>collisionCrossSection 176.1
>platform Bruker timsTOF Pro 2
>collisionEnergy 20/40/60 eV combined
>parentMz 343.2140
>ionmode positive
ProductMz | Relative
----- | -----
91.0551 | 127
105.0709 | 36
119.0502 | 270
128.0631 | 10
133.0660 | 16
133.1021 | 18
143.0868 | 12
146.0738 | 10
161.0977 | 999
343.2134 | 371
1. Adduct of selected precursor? [M+H]+
2. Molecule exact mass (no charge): 342.2056
3. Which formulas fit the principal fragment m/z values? 161.0977 C11H13O+; 119.0502 C8H7O+; 91.0551 C7H7+
4. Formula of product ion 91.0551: C7H7+
5. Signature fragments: 91.0551 = benzyl/tropylium
6. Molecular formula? C19H26N4O2
7. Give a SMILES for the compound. CC1(C)Cc2cccc(CN3CCCC(O)(Cn4ccnn4)C3)c2O1
8. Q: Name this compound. 1-[(2,2-dimethyl-2,3-dihydro-1-benzofuran-7-yl)methyl]-3-[(1H-1,2,3-triazol-1-yl)methyl]piperidin-3-ol
